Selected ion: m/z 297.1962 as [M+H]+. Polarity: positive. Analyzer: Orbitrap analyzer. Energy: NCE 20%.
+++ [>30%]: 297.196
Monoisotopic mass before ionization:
296.1889
Provide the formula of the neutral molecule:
C19H24N2O
What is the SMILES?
C1(=O)c2cccc3c2C(CCC3)CN1C1CN2CCC1CC2
So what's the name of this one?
Palonosetron
